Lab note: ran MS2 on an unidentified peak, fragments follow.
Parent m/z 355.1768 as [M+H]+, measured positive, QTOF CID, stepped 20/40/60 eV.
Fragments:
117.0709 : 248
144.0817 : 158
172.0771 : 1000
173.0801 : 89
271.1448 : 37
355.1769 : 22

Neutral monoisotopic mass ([M+H]+): 355.1768 - 1.0073 = 354.1695 Da
10 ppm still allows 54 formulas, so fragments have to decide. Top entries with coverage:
C19H22N4O3 +0.9 ppm, 100%
C17H24F2N4S +1.6 ppm, 98%
C13H23N8O2P +3.9 ppm, 100%
C12H19FN10O2 +5.3 ppm, 100%
Coverage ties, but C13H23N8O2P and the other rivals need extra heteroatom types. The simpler C19H22N4O3 is right (+0.9 ppm; RDBE 11).
Given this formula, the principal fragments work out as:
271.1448 C16H19N2O2+, loss of C3H4N2O
172.0771 C11H10NO+, loss of C8H13N3O2
144.0817 C10H10N+, loss of C9H13N3O3
Identity: 2-[(2R,4S)-4-methoxy-2-(5-methyl-1,3,4-oxadiazol-2-yl)pyrrolidine-1-carbonyl]-4,6-dimethyl-1H-indole, C19H22N4O3, structure COC1CC(c2nnc(C)o2)N(C(=O)c2cc3c(C)cc(C)cc3[nH]2)C1.
